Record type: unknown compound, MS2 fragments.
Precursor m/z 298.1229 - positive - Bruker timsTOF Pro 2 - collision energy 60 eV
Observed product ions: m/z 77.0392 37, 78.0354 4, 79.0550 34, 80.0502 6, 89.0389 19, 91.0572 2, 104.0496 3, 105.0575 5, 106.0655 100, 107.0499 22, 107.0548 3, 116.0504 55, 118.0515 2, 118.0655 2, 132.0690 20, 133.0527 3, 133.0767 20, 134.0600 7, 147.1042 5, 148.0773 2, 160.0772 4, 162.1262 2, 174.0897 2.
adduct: [M+H]+
neutral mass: 297.1147
formula: C13H19N3O3S
groups: amide; aniline nitrogen; sulfonamide; benzene ring
smiles: CC(C)(C)C(=O)Nc1ccc2c(c1)N(S(N)(=O)=O)CC2
